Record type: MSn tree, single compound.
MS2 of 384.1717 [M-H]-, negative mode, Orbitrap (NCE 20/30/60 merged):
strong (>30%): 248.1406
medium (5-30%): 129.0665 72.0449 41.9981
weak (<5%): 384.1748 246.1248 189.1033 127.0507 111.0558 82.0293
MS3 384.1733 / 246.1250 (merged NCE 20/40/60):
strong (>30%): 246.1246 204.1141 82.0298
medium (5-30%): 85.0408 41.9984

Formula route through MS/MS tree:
C21H23FN3O3-, minus C8H7FO gives C13H16N3O2-
1. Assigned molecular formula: C21H24FN3O3
2. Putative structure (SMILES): O=C(Cc1ccccc1F)N1CC(O)CC1C(=O)NCc1ccncc1CC
